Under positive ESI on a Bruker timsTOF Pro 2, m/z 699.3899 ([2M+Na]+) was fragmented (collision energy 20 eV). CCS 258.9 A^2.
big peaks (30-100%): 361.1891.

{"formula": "C21H26N2O2", "fragments": "361.1891 C21H26N2NaO2+"}
